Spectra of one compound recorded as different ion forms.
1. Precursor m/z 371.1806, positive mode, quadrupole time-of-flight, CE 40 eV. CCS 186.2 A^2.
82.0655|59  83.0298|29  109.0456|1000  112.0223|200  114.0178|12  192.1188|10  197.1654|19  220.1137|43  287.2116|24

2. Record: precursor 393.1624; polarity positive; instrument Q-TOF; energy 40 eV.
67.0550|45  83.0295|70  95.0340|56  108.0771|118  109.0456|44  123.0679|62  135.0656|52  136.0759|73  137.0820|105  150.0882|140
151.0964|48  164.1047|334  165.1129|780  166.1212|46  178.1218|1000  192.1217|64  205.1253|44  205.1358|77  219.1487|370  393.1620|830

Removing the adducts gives 370.1733 from 371.1806 as [M+H]+, 370.1732 from 393.1624 as [M+Na]+.
FORMULA: C18H27FN2O3S
FRAGMENTS: from the [M+Na]+ precursor, 178.1218 C11H16NO+; 164.1047 C8H15NNaO+; 150.0882 C7H13NNaO+; 136.0759 C8H10NO+; 108.0771 C5H11NNa+
SMILES: CC(C)C(C)NC(=O)C1CCN(S(=O)(=O)Cc2ccc(F)cc2)CC1
